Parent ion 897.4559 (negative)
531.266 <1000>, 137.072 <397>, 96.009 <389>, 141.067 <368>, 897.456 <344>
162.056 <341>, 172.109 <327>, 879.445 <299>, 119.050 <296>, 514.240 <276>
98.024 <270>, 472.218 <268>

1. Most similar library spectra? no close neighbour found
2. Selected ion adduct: [M-H]-
3. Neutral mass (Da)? 898.4661
4. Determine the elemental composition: C41H62N12O11
5. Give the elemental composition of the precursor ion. C41H61N12O11-
6. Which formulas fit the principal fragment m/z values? 879.445 C41H59N12O10-, 98.024 C4H4NO2-, 96.009 C4H2NO2-
7. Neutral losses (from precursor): H2O (water) to 879.445
8. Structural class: Amino acids, peptides, and analogues
9. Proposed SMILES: CCC(C)C(NC(=O)C(Cc1ccc(O)cc1)NC(=O)C(NC(=O)C(CCCN=C(N)N)NC(=O)C(N)CC(=O)O)C(C)C)C(=O)NC(Cc1cnc[nH]1)C(=O)N1CCCC1C(=O)O
10. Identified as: Angiotensin (1-7)
11. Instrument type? Orbitrap ID-X
12. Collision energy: stepped or merged NCE 20/30/60
